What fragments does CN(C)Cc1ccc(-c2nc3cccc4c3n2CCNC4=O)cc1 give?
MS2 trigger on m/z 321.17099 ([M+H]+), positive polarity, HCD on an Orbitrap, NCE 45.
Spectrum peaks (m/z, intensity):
picco 321.17111: 0.38 "C19H21N4O+" / picco 277.12131: 0.95 "C17H15N3O+" / picco 276.11350: 1.00 "C17H14N3O+" / picco 275.10559: 0.13 "C17H13N3O+" / picco 264.11325: 0.10 "C16H14N3O+" / picco 234.07909: 0.10 "C15H10N2O+" / picco 219.09201: 0.13 "C15H11N2+"
